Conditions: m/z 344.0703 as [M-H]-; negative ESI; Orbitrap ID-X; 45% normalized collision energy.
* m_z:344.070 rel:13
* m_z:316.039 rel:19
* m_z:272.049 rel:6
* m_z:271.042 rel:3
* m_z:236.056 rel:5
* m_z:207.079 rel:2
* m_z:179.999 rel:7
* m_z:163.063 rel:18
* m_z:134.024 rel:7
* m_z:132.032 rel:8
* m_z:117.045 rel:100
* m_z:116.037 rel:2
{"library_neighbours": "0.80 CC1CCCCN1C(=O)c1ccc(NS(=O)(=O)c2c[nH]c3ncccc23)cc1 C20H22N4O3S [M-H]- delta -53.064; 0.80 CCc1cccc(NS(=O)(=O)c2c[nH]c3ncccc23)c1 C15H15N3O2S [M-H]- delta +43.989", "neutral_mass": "345.0783", "formula": "C16H15N3O4S", "precursor_ion": "C16H14N3O4S-", "fragments": "316.039 C14H10N3O4S-; 179.999 C7H4N2O2S-; 163.063 C9H9NO2-; 134.024 C7H4NO2-; 117.045 C7H5N2-", "groups": "ester; aniline nitrogen; sulfonamide; benzene ring; pyridine", "smiles": "CCOC(=O)c1ccc(NS(=O)(=O)c2c[nH]c3ncccc23)cc1"}
